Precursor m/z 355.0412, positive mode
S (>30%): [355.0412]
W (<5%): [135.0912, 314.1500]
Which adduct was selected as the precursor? [M+H]+
Candidate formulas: C17H11ClN4OS (-0.8 ppm), C11H15O11P (-3.6 ppm), C8H20Cl2N4O3S2 (-4.1 ppm), C12H5F3N6O4 (+4.2 ppm); 78 CHNOPSFCl formulas within 5 ppm
Suggest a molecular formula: C17H11ClN4OS
Propose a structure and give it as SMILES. c1cc(-c2nc3ccncc3[nH]2)ccc1NC(=O)c1cc(Cl)cs1
Instrument: Orbitrap ID-X
CE: NCE 20
